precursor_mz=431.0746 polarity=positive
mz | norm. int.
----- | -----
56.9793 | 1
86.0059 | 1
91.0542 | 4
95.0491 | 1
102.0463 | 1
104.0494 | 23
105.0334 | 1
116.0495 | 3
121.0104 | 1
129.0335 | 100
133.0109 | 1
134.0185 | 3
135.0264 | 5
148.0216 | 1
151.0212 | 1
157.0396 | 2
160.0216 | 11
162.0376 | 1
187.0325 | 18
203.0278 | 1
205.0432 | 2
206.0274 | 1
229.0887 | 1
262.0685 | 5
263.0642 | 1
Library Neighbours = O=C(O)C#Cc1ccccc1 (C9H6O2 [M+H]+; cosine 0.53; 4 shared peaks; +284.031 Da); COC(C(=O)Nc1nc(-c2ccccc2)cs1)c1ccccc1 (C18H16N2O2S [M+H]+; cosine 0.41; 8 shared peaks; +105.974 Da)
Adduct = [M+H]+
Formula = C21H14N6OS2
Precursor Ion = C21H15N6OS2+
Fragments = 160.0216 C9H6NS+
Smiles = O=c1c(N=Nc2nccs2)c(-c2ccccc2)[nH]n1-c1nc(-c2ccccc2)cs1
Name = BTSA1
Instrument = Orbitrap ID-X
Collision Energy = 60% (normalized)
